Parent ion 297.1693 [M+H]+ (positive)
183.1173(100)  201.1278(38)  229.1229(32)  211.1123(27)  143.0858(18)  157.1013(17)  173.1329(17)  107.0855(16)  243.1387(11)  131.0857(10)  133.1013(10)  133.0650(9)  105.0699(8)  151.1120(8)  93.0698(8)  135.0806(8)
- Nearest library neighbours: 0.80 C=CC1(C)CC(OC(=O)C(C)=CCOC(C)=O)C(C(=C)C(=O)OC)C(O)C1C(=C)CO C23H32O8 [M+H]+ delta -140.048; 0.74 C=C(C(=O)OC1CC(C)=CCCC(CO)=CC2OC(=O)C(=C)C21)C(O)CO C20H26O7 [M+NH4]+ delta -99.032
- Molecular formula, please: C16H24O5
- Fragment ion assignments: 229.1229 C15H17O2+, 201.1278 C14H17O+, 183.1173 C14H15+
- So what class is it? Prenol lipids / Sesquiterpenoids
- Pathway/superclass/class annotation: Terpenoids; Sesquiterpenoids
- Name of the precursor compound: METHYL 2-[4-ETHENYL-2,6-DIHYDROXY-3-(3-HYDROXYPROP-1-EN-2-YL)-4-METHYLCYCLOHEXYL]PROP-2-ENOATE
- Give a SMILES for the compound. C1(O)C(C(=C)C(=O)OC)C(O)CC(C)(C=C)C1C(=C)CO
- What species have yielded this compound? Centaurea aspera
- Instrument: Orbitrap ID-X
- CE: NCE 20
